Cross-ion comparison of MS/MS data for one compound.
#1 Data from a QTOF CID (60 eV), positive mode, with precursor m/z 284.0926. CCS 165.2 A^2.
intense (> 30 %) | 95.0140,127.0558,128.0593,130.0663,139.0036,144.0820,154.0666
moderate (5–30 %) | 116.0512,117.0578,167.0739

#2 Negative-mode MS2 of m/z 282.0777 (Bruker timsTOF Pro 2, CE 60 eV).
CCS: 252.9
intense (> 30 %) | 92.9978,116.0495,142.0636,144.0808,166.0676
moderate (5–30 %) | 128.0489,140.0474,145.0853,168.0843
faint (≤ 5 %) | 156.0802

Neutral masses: 283.0853 from 284.0926 as [M+H]+; 283.0850 from 282.0777 as [M-H]-.
formula: C16H13NO4
fragments: from the [M+H]+ precursor, 144.0820 C10H10N+, 139.0036 C6H3O4+, 130.0663 C9H8N+, 127.0558 C10H7+, 95.0140 C5H3O2+
smiles: O=C(O)c1ccc(C(=O)N2CC3(CC3)c3ccccc32)o1
name: 5-({1',2'-dihydrospiro[cyclopropane-1,3'-indol]-1'-yl}carbonyl)furan-2-carboxylic acid
